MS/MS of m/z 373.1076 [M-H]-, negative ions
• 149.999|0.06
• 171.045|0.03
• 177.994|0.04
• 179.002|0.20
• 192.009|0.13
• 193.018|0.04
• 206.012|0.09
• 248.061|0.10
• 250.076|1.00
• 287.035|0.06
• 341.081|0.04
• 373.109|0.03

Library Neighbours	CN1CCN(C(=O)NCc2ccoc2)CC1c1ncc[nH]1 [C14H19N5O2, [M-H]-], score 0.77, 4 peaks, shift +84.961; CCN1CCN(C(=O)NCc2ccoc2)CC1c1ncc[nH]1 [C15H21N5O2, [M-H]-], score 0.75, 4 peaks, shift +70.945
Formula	C18H19ClN4O3
Smiles	CCCN(Cc1nc2cc(Cl)ccc2c(=O)[nH]1)C(=O)c1c(C)noc1C
Name	N-[(7-chloro-4-oxo-3,4-dihydroquinazolin-2-yl)methyl]-3,5-dimethyl-N-propyl-1,2-oxazole-4-carboxamide
Instrument	Bruker timsTOF Pro 2
Collision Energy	40 eV
Ccs	187.8
